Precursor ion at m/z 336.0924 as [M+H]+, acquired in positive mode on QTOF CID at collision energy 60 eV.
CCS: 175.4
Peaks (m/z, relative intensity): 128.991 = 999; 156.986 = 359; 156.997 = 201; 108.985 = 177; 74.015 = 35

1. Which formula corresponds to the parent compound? C16H15ClFN3O2
2. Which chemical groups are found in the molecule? amide, benzene ring, pyrrolidine, aryl fluoride, aryl chloride
3. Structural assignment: O=C(c1ccc(Cl)c(F)c1)N1CCC(c2nc(C3CC3)no2)C1
